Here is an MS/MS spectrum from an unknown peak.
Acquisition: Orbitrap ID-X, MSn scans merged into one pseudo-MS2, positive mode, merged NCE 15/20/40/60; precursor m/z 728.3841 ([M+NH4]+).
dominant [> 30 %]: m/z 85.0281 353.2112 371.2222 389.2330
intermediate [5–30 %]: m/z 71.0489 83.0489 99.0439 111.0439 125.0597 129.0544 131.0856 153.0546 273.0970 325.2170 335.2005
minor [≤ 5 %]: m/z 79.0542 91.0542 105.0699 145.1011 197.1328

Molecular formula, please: C36H54O14
Translate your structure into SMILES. O1C(C)C(OC2OC(CO)C(O)C(O)C2O)C(OC)C(O)C1OC1CCC2(C=O)C(CCC3C2CCC2(C)C(C4=CC(=O)OC4)CCC32O)C1
Identify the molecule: Boivinide A
